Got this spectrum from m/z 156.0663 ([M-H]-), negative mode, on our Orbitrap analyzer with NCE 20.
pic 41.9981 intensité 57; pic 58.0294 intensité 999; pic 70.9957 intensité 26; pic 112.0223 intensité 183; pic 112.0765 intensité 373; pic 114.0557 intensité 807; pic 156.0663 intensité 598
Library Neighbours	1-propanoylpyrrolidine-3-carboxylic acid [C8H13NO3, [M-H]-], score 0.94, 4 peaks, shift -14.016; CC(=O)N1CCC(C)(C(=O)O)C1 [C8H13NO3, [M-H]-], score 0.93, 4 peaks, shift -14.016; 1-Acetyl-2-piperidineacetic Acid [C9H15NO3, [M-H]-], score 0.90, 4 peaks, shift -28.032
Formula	C7H11NO3
Fragments	114.0557 C5H8NO2-; 112.0765 C6H10NO-; 58.0294 C2H4NO-; 41.9981 CNO-
Neutral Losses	C2H2O (ketene) to 114.0557, CO2 (carbon dioxide) to 112.0765
Smiles	CC(=O)N1CCC(C(=O)O)C1
